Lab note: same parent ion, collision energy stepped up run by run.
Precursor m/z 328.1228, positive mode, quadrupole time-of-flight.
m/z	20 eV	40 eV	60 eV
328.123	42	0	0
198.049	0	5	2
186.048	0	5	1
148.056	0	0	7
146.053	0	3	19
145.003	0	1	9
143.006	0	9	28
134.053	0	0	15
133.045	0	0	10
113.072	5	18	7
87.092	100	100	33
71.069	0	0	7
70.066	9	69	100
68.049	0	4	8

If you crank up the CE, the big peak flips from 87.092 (C4H11N2+) to 70.066 (C4H8N+).
What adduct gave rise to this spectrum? [M+H]+. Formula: C15H19ClFN3O2. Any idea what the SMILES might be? O=C(NC1CCNC1)NC1CCOC1c1ccc(Cl)c(F)c1.
